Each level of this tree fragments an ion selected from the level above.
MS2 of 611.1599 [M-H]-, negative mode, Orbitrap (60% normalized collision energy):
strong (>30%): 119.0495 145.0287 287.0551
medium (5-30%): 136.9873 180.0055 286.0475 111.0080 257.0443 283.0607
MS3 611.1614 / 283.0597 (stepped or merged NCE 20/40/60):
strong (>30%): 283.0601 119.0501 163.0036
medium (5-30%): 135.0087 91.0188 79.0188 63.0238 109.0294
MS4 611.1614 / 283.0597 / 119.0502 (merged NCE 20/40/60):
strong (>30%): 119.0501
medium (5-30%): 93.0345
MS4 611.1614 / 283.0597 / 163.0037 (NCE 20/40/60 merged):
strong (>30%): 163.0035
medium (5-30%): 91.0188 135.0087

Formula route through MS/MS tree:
C27H31O16-, minus C11H20O11 gives C16H11O5-, minus C8H4O4 gives C8H7O-
C27H31O16-, minus C11H20O11 gives C16H11O5-, minus C8H8O gives C8H3O4-
formula: C27H32O16
np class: Shikimates and Phenylpropanoids / Flavonoids
smiles: O=C1C(=C(O)C=Cc2ccc(O)cc2)C(O)=C(C2OC(CO)C(O)C(O)C2O)C(=O)C1(O)C1OC(CO)C(O)C(O)C1O
name: Hydroxysafflor Yellow A
